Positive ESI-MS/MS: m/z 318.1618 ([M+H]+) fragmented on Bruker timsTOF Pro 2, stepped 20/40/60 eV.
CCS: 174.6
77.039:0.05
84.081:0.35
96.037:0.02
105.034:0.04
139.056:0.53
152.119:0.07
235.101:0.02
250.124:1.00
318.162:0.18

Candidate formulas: C17H20FN3O2 (+1.8 ppm), C20H19N3O (+5.4 ppm), C12H26F2NO4P (-7.0 ppm); 29 CHNOPSFCl formulas within 10 ppm. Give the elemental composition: C17H20FN3O2. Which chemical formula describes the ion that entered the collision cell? C17H21FN3O2+. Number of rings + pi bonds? 9. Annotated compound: 2-(3-fluoro-4-methoxyphenyl)-1-{2-[(1H-pyrazol-1-yl)methyl]pyrrolidin-1-yl}ethan-1-one. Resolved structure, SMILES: COc1ccc(CC(=O)N2CCCC2Cn2cccn2)cc1F.
